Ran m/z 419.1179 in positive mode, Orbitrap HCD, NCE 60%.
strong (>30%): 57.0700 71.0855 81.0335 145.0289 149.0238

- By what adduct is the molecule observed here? [M+H]+
- What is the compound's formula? C22H18N4O3S
- Major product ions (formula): 145.0289 C9H5O2+
- Which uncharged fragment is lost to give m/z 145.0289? C13H14N4OS
